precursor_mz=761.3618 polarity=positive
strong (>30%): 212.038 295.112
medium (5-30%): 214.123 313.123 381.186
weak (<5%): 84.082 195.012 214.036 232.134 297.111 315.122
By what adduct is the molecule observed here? [2M+H]+
Formula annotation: C19H28N2O4S
MS2 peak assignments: 214.123 C14H16NO+, 212.038 C9H10NO3S+
Degrees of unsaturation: 7
Q: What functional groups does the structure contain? amide, sulfonamide, benzene ring, piperidine
Structure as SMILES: c1c(C(=O)N2CCC(OC3CCCC3)CC2)cc(C)c(C)c1S(N)(=O)=O
Identity: 5-[4-(cyclopentyloxy)piperidine-1-carbonyl]-2,3-dimethylbenzene-1-sulfonamide
Instrument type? Bruker timsTOF Pro 2
Which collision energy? 60 eV
CCS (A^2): 280.2
